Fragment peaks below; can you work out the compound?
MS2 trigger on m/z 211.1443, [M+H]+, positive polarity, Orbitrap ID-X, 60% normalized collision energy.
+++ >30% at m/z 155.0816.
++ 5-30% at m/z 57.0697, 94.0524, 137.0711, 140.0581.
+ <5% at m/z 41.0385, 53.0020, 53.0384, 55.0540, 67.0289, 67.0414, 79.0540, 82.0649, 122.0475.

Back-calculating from [M+H]+, 211.1443 - 1.0073 yields a neutral mass of 210.1370 Da.
Formula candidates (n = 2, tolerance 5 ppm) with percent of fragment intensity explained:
C11H18N2O2 +0.9 ppm, 100%
C8H19FN2O3 -4.5 ppm, 12%
Most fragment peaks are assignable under C11H18N2O2, so it is kept (+0.9 ppm, RDBE 4).
Identify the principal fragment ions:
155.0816 C7H11N2O2+, loss of butene (C4H8)
140.0581 C6H8N2O2+, loss of C5H11
137.0711 C7H9N2O+, loss of C4H10O
94.0524 C5H6N2+, loss of C6H13O2
57.0697 C4H9+, loss of C7H10N2O2; butyl cation
55.0540 C4H7+, loss of C7H12N2O2
41.0385 C3H5+, loss of C8H14N2O2
Fragment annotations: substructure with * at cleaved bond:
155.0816 *n1nc(C(=O)O)cc1C(C)C
137.0711 *C(=O)c1cc(C(C)C)n(*)n1
57.0697 *C(C)(C)C
55.0540 *C(C)(C)C
The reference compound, CC(C)c1cc(C(=O)O)nn1C(C)(C)C, has the formula C11H18N2O2.
